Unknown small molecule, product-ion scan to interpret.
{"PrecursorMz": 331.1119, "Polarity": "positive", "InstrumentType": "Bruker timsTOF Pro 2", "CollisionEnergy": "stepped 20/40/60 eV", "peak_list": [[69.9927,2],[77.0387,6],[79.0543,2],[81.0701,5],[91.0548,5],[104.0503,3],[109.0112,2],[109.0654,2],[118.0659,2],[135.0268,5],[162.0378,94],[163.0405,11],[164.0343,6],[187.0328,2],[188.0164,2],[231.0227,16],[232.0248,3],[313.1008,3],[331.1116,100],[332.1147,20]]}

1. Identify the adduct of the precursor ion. [M+H]+
2. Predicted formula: C17H18N2O3S
3. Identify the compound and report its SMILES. O=C(NC1CCCCC1C(=O)O)c1cc(-c2ccccc2)ns1
4. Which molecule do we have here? rac-(1R,2S)-2-(3-phenyl-1,2-thiazole-5-amido)cyclohexane-1-carboxylic acid
